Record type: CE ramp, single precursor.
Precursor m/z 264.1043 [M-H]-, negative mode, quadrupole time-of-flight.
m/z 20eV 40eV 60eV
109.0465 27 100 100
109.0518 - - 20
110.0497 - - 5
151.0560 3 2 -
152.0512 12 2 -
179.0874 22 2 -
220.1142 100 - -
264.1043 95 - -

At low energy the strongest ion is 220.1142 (C13H15FNO-), but at high energy 109.0465 (C7H6F-) outgrows it.
fragments	220.1142 C13H15FNO-, 152.0512 C8H7FNO-, 109.0518 C6H7NO-, 109.0465 C7H6F-
formula	C14H16FNO3
smiles	Cc1cc(C(=O)NC(C)(C(=O)O)C2CC2)ccc1F
